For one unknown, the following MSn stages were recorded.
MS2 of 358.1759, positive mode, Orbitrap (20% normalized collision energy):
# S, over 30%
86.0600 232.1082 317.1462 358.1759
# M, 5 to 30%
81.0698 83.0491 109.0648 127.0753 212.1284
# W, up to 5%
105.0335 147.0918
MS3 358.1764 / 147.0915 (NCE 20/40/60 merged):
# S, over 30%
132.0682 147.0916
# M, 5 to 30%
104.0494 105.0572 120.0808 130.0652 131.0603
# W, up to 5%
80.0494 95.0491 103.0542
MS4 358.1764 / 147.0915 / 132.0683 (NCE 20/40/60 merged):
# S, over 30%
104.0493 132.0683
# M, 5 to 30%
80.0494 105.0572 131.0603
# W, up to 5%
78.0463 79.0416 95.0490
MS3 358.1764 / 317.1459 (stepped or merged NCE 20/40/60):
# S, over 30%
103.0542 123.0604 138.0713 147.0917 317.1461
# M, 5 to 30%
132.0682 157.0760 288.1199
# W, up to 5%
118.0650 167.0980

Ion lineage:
C19H24N3O4+, minus C10H13NO4 gives C9H11N2+, minus CH3 gives C8H8N2+
1. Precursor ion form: [M+H]+
2. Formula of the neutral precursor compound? C19H23N3O4
3. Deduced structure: O=C(CCC1CCOC1)N1CCOCC1c1noc(-c2ccccc2)n1
